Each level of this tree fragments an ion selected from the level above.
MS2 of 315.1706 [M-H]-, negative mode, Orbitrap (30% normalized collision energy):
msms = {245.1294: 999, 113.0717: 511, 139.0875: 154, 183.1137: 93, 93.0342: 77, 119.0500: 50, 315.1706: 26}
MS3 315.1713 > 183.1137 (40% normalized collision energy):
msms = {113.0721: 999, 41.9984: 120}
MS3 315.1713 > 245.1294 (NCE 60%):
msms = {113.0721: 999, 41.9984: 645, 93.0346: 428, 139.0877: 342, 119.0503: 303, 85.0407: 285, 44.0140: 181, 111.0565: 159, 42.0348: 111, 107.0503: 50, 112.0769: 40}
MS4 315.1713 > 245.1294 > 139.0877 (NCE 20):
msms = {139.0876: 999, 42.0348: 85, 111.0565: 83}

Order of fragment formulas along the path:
C18H23N2O3- -(C9H8O)-> C9H15N2O2-
C18H23N2O3- -(C4H6O)-> C14H17N2O2- -(C7H6O)-> C7H11N2O-
{"formula": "C18H24N2O3", "smiles": "CCCC(=O)N1CCCC1C(=O)NC1COc2ccccc2C1"}
